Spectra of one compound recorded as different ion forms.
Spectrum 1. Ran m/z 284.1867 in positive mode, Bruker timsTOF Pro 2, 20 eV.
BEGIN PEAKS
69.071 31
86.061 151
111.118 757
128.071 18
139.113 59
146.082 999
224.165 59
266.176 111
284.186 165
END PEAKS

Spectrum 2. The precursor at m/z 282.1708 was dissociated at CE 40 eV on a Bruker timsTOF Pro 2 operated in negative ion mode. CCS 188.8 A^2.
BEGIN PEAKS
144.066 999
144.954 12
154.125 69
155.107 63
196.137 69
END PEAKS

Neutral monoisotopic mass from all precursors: 283.1794 from 284.1867 as [M+H]+; 283.1781 from 282.1708 as [M-H]-.
Which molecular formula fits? C15H25NO4. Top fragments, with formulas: from the [M-H]- precursor, 196.137 C11H18NO2-; 155.107 C9H15O2-; 154.125 C9H16NO-; 144.066 C6H10NO3-. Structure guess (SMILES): CCC1CCC(C(=O)N2CCOCC2CC(=O)O)CC1. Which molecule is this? 2-{4-[(1s,4r)-4-ethylcyclohexanecarbonyl]morpholin-3-yl}acetic acid.
